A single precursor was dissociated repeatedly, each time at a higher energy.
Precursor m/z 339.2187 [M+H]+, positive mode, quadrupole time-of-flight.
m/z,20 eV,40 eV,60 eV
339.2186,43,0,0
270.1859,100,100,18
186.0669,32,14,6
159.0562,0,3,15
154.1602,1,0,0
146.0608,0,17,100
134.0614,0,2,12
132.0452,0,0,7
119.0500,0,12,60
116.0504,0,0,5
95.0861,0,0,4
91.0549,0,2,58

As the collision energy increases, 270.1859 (C18H24NO+) gives way to 146.0608 (C9H8NO+) as the dominant ion.
{"formula": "C20H26N4O", "smiles": "C1CCCCC12CCN(C(=O)c1ccccc1Cn1cncn1)CC2", "name": "3-{2-[(1H-1,2,4-triazol-1-yl)methyl]benzoyl}-3-azaspiro[5.5]undecane"}
